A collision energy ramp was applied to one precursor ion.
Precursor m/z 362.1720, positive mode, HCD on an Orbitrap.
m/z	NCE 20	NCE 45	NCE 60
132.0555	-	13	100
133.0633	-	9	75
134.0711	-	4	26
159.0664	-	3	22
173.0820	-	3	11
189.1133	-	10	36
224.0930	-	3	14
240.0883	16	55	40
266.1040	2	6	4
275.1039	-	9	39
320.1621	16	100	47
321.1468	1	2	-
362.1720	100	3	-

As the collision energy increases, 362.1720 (C19H20N7O+) gives way to 132.0555 (C7H6N3+) as the dominant ion.
Q: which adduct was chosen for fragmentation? [M+H]+
Which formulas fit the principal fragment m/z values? 320.1621 C17H18N7+, 275.1039 C15H11N6+, 240.0883 C12H10N5O+, 224.0930 C12H10N5+, 189.1133 C10H13N4+, 134.0711 C7H8N3+, 133.0633 C7H7N3+, 132.0555 C7H6N3+
What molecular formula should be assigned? C19H19N7O
Resolved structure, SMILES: CCn1cc(C2CC(=O)Nc3c2c(C)nn3-c2nc3ccccc3[nH]2)cn1
Compound: 1-(1H-1,3-BENZODIAZOL-2-YL)-4-(1-ETHYL-1H-PYRAZOL-4-YL)-3-METHYL-1H,4H,5H,6H,7H-PYRAZOLO[3,4-B]PYRIDIN-6-ONE
